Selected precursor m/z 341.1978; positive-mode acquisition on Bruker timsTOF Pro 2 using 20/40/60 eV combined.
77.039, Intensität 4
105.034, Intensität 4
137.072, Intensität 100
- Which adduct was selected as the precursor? [M+H]+
- Formula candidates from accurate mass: C19H24N4O2 (+1.8 ppm), C18H29ClN2O2 (-3.6 ppm), C16H34ClO3P (-8.5 ppm); 37 CHNOPSFCl formulas within 10 ppm
- Formula: C19H24N4O2
- What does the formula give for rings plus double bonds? 10
- Give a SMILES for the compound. Cc1nn(C)c(C)c1C(=O)NC1CCN(C(=O)c2ccccc2)CC1
